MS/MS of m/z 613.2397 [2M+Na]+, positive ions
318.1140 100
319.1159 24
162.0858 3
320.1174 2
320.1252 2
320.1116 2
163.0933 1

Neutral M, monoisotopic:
295.1242
State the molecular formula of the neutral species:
C15H21NO3S
Give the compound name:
2-[3-(thiophen-3-yl)propanamido]cycloheptane-1-carboxylic acid
In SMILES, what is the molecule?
O=C(CCc1ccsc1)NC1CCCCCC1C(=O)O
MS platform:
Bruker timsTOF Pro 2
Energy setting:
40 eV
CCS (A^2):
238.9
